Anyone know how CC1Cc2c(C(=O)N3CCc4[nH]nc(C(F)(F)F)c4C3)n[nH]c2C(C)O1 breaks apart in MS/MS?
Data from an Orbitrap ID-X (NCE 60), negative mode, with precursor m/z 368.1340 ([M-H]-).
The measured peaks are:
41.998,52 "CNO-"
107.061,16 "C6H7N2-"
113.020,7
132.056,72 "C7H6N3-"
150.047,28 "C7H5FN3-"
150.067,12 "C7H8N3O-"
161.033,100 "C6H4F3N2-"
162.067,6 "C8H8N3O-"
163.048,5 "C6H6F3N2-"
170.053,17 "C7H6F2N3-"
176.082,17 "C9H10N3O-"
190.059,21 "C7H7F3N3-"
194.092,6
